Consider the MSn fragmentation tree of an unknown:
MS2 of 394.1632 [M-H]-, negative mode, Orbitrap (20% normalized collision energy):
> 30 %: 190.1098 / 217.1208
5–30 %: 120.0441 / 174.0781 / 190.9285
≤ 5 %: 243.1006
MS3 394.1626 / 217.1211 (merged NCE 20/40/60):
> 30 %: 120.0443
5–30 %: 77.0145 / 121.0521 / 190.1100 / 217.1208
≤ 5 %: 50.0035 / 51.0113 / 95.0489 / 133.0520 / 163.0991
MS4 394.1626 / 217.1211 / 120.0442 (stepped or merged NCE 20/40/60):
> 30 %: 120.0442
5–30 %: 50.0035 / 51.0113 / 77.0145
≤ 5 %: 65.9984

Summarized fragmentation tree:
C19H20N7O3-, minus C9H7NO3 gives C10H13N6-, minus C5H9N2 gives C5H4N4-
formula: C19H21N7O3
name: N-(2,3-DIHYDRO-1,4-BENZODIOXIN-6-YL)-4-{3-METHYL-[1,2,4]TRIAZOLO[4,3-B]PYRIDAZIN-7-YL}PIPERAZINE-1-CARBOXAMIDE
smiles: Cc1nnc2cc(N3CCN(C(=O)Nc4ccc5c(c4)OCCO5)CC3)cnn12
